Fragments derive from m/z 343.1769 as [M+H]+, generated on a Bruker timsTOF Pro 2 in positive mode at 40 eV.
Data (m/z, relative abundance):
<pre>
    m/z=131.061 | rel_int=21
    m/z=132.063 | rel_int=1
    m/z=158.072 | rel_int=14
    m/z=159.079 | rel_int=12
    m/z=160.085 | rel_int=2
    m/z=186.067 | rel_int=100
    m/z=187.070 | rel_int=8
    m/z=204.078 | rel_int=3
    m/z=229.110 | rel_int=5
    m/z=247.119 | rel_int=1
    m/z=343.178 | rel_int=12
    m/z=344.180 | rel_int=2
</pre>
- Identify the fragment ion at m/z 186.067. C10H8N3O+
- Proposed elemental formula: C18H22N4O3
- Please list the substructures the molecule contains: amide; aniline nitrogen; benzene ring; morpholine; pyrimidine
- SMILES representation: CNc1ncnc2cc(C(=O)N3CCOCC3C3CCCO3)ccc12
